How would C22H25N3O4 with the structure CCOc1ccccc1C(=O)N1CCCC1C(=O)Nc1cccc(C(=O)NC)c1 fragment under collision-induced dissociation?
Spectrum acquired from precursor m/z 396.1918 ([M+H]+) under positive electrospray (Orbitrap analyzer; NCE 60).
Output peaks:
55.0180 4 C3H3O+
65.0387 2 C5H5+
91.0545 4 C7H7+
93.0701 12 C7H9+
95.0494 2 C6H7O+
103.0546 7 C8H7+
121.0289 47 C7H5O2+
121.0651 100 C8H9O+
131.0497 18 C9H7O+
149.0603 44 C9H9O2+
